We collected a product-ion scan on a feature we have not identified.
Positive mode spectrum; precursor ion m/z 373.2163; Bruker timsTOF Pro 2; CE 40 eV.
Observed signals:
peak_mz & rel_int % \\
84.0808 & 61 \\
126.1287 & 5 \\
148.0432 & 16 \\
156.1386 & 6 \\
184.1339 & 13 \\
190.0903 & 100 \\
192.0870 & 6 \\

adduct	[M+H]+
formula	C18H32N2O4S
groups	amide, sulfonamide, piperidine
name	2-[1-(propane-1-sulfonyl)piperidine-2-carbonyl]-9-oxa-2-azaspiro[5.5]undecane
smiles	CCCS(=O)(=O)N1CCCCC1C(=O)N1CCCC2(CCOCC2)C1
